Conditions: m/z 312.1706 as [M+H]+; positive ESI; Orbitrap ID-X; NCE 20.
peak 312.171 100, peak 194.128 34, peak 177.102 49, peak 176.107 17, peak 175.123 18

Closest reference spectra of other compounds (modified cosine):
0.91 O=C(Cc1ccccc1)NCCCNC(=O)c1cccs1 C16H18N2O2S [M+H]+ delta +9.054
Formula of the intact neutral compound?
C18H21N3O2
Exercise: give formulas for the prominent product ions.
194.128 C10H16N3O+; 177.102 C10H13N2O+; 175.123 C11H15N2+
What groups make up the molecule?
amide, benzene ring, pyridine
Structure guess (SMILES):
Cc1ccc(C(=O)NCCCNC(=O)Cc2ccccc2)cn1
What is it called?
6-Methyl-N-(3-phenylacetylamino-propyl)-nicotinamide
